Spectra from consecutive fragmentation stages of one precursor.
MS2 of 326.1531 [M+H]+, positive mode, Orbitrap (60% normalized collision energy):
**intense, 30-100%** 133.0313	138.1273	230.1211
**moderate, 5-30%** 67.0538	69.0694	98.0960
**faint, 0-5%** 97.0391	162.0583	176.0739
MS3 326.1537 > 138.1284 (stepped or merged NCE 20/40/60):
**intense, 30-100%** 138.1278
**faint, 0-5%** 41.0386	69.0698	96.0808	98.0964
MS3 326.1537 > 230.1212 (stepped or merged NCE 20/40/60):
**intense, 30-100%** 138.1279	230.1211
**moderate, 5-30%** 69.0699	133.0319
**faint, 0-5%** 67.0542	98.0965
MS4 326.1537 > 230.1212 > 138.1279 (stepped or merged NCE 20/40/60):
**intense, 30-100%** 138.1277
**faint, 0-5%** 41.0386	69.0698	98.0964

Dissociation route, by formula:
C15H24N3O3S+ -(C6H8N2O3S)-> C9H16N+
C15H24N3O3S+ -(C4H4N2O)-> C11H20NO2S+ -(C2H4O2S)-> C9H16N+
1. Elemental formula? C15H23N3O3S
2. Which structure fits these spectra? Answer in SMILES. O=S1(=O)CCC(CN2CCC(COc3ncccn3)CC2)C1
